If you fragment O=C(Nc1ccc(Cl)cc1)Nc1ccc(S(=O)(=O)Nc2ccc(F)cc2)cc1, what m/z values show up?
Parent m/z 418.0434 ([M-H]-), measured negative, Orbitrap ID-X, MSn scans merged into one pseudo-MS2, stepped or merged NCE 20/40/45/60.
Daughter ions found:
5–30 %	108.026 [C6H3FN-] / 155.004 / 172.995 / 199.068 / 227.062
> 30 %	91.043 [C6H5N-] / 107.038 / 110.041 [C6H5FN-] / 201.083 / 265.045 [C12H10FN2O2S-] / 291.024 [C13H8FN2O3S-]
